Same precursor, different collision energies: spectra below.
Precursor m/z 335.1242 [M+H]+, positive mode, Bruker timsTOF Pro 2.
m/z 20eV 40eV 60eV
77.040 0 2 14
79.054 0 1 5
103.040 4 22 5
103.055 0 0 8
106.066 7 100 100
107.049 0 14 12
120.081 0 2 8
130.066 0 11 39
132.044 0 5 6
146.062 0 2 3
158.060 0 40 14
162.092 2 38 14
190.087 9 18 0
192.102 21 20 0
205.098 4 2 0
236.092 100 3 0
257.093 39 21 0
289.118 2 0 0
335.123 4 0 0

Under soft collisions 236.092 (C12H14NO4+) leads; under hard collisions 106.066 (C7H8N+) leads.
1. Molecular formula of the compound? C16H18N2O6
2. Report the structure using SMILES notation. COC(C)(C(=O)O)C(=O)Nc1ccc(CN2C(=O)CCC2=O)cc1
